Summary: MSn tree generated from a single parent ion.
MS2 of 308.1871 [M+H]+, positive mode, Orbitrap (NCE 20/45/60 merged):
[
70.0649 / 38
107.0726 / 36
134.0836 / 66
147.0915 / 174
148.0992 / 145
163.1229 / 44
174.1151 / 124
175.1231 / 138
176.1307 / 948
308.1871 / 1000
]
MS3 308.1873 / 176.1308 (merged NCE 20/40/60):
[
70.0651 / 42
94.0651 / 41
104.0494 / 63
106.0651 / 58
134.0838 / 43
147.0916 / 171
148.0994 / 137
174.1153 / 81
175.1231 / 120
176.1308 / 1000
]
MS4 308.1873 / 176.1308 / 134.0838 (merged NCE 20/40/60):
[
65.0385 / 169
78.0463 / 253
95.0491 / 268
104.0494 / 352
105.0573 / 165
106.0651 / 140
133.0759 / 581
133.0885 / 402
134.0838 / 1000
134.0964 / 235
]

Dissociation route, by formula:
C18H22N5+, minus C7H6N3 gives C11H16N2+, minus C3H6 gives C8H10N2+
{"formula": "C18H21N5", "smiles": "C1CCN(c2cc(CNc3ccc(C)c(C#N)n3)cc(C)n2)C1"}
